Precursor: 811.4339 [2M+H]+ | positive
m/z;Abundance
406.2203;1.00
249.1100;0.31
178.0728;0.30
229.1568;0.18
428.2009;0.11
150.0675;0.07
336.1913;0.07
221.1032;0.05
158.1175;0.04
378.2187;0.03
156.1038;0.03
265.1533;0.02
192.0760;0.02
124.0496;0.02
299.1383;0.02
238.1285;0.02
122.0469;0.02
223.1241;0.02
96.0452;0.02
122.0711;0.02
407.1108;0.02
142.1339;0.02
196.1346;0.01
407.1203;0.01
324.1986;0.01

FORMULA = C18H27N7O4
PRECURSOR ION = C36H55N14O8+
SMILES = CCOC(=O)C1CCN(C(=O)CN(C)C(=O)C2=C(C)N(C)c3nnnn3C2)CC1
INSTRUMENT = Bruker timsTOF Pro 2
COLLISION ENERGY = stepped 20/40/60 eV
CCS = 269.1
